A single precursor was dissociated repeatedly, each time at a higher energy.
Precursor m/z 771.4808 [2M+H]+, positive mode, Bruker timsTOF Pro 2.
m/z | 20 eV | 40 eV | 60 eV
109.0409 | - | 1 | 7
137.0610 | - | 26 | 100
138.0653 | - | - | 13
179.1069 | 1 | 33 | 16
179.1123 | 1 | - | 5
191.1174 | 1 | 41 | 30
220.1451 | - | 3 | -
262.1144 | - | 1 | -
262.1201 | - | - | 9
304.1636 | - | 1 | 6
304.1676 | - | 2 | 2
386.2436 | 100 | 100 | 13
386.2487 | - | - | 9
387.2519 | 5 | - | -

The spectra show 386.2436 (C22H32N3O3+) as the strongest signal at low energy, with 137.0610 (C8H9O2+) taking its place at high energy.
Fragments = 386.2436 C22H32N3O3+, 191.1174 C11H15N2O+, 179.1069 C11H15O2+, 137.0610 C8H9O2+
Formula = C22H31N3O3
Smiles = CC(C)Oc1ccc(CNC(=O)c2cnn(C3CCCCC3)c2C)cc1OC
